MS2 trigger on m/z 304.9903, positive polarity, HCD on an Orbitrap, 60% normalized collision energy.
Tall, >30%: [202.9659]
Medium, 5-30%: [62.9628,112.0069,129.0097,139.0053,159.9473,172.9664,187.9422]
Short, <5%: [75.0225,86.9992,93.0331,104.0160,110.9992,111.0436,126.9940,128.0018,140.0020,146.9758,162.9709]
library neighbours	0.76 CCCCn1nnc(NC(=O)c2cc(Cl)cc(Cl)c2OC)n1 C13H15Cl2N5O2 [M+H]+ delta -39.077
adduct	[M+H]+
neutral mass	303.9840
candidate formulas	C9H12Cl2FO4P (-1.3 ppm), C6H4ClF3N4O5 (+2.6 ppm), C12H5ClN4O2S (+2.8 ppm), C11H10Cl2N2O2S (-3.2 ppm); 35 CHNOPSFCl formulas within 5 ppm
formula	C11H10Cl2N2O2S
smiles	COc1c(Cl)cc(C(=O)NC2=NCCS2)cc1Cl
